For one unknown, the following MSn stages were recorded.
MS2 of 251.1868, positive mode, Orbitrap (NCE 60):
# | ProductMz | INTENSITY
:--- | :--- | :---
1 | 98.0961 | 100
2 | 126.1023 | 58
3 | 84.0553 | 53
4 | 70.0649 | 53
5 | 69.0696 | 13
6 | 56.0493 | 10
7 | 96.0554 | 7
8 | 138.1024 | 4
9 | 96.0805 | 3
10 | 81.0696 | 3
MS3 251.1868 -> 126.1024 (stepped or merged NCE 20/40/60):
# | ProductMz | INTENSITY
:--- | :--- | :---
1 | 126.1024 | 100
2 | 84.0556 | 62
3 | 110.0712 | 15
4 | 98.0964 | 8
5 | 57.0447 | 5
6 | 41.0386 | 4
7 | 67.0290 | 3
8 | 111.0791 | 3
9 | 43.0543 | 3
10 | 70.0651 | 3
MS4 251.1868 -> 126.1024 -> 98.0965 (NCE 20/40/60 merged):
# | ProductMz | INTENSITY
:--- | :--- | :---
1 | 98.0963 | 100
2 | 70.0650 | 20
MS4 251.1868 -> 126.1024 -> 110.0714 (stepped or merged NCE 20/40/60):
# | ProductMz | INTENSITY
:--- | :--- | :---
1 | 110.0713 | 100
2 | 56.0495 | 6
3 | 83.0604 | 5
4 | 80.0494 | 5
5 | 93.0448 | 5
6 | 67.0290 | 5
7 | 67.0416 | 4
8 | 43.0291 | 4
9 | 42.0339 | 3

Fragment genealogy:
C13H23N4O+ -(C7H11NO)-> C6H12N3+ -(N2)-> C6H12N+
C13H23N4O+ -(C7H11NO)-> C6H12N3+ -(CH4)-> C5H8N3+
Adduct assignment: [M+H]+. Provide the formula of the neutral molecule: C13H22N4O. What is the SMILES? CC(C)c1cc(NC(=O)C2(C)CCCNC2)n[nH]1.
